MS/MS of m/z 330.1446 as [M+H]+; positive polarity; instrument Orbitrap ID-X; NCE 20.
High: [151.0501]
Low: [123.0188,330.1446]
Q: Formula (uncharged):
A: C17H19N3O4
Q: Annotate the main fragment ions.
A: 151.0501 C7H7N2O2+
Q: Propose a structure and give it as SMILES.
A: COC(=O)C(Cc1ccccc1)NC(=O)c1cnn2c1OCCC2
